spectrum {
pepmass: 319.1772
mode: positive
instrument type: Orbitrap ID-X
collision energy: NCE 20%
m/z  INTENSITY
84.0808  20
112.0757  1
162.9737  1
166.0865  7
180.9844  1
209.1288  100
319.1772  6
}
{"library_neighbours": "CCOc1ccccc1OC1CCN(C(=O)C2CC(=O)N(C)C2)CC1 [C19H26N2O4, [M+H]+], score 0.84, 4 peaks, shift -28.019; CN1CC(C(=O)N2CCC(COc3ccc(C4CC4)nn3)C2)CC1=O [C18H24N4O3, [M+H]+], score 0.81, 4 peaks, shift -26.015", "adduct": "[M+H]+", "formula": "C16H22N4O3", "precursor_ion": "C16H23N4O3+", "fragments": "209.1288 C11H17N2O2+, 166.0865 C9H12NO2+, 84.0808 C5H10N+", "diagnostic_ions": "84.0808 = tetrahydropyridinium (piperidine type)", "smiles": "Cc1ccc(OC2CCCN(C(=O)C3CC(=O)N(C)C3)C2)nn1"}
